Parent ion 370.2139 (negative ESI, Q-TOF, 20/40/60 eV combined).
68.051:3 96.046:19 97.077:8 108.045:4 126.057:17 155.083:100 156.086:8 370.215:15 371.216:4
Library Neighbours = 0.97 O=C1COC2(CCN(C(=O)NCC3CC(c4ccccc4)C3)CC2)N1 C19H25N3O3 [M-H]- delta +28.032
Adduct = [M-H]-
Formula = C21H29N3O3
Groups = lactam, urea, benzene ring, piperidine
Smiles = O=C1COC2(CCN(C(=O)NCC3(Cc4ccccc4)CCCC3)CC2)N1
Name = N-[(1-benzylcyclopentyl)methyl]-3-oxo-1-oxa-4,8-diazaspiro[4.5]decane-8-carboxamide
